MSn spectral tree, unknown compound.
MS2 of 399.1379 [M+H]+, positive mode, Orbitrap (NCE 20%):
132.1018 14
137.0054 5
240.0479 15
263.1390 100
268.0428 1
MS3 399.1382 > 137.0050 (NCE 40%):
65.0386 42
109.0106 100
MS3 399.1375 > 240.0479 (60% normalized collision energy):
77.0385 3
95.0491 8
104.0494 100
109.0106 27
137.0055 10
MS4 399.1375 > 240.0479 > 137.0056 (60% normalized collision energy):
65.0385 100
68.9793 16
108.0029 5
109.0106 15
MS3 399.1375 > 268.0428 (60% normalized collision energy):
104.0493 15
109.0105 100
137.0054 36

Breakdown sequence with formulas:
C21H23N2O4S+ -(C7H13NO3)-> C14H10NOS+
C21H23N2O4S+ -(C6H13NO2)-> C15H10NO2S+
Formula: C21H22N2O4S
Smiles: O=C(C(c1ccccc1)n1sc2ccccc2c1=O)N1CC(CO)C(CO)C1
